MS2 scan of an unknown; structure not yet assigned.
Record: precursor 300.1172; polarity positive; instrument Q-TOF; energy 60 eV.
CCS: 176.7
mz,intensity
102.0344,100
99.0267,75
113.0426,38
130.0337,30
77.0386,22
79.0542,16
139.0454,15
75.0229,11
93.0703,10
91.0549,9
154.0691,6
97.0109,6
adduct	[M+H]+
neutral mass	299.1092
precursor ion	C16H18N3OS+
fragments	139.0454 C7H9NS+, 102.0344 C7H4N+, 79.0542 C6H7+, 77.0386 C6H5+, 75.0229 C6H3+
diagnostic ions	77.0386 = phenyl
formula	C16H17N3OS
rdbe	10
groups	amide, nitrile, benzene ring, thiazole
smiles	CC(C)(C)c1csc(CNC(=O)c2ccc(C#N)cc2)n1
